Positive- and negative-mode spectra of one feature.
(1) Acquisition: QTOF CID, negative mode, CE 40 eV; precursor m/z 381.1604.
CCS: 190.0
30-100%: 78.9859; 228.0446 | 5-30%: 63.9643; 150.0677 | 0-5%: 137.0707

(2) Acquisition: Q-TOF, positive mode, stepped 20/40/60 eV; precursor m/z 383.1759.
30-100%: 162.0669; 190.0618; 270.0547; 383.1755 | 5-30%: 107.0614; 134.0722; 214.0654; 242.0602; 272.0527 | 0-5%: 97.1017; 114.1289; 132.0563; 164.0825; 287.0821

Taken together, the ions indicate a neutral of 382.1677 from 381.1604 as [M-H]-; 382.1686 from 383.1759 as [M+H]+.
Q: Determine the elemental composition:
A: C17H26N4O4S
Q: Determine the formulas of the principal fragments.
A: from the [M+H]+ precursor, 270.0547 C10H12N3O4S+; 190.0618 C9H8N3O2+; 162.0669 C8H8N3O+; 134.0722 C7H8N3+; 107.0614 C6H7N2+
Q: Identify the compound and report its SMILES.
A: CC1CCCCC1NC(=O)Cn1cnc2c(c1=O)CCN(S(C)(=O)=O)C2
